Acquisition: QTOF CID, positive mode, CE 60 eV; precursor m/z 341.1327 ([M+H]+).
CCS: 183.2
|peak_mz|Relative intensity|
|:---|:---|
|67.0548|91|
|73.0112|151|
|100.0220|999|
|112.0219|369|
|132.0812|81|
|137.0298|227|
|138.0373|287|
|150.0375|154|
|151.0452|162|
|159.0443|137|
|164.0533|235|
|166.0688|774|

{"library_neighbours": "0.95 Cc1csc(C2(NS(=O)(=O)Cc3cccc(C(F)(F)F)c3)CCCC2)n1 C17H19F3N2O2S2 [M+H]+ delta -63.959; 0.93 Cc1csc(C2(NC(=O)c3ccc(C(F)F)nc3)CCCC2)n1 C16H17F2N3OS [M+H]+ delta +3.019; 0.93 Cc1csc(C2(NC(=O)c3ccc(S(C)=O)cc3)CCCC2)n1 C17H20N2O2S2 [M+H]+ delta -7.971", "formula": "C19H20N2O2S", "smiles": "Cc1csc(C2(NC(=O)c3oc4ccccc4c3C)CCCC2)n1", "name": "3-methyl-N-[1-(4-methyl-1,3-thiazol-2-yl)cyclopentyl]-1-benzofuran-2-carboxamide"}
